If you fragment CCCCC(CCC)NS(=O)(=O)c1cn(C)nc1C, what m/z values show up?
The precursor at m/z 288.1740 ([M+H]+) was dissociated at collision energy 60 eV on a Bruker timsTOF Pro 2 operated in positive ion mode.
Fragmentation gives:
Minor	111.0550
Intermediate	68.0495 [C4H6N+]	79.9800 [H2NO2S+]	81.0445 [C4H5N2+]
Dominant	95.0605 [C5H7N2+]	97.0760 [C5H9N2+]
CCS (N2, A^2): 172.4
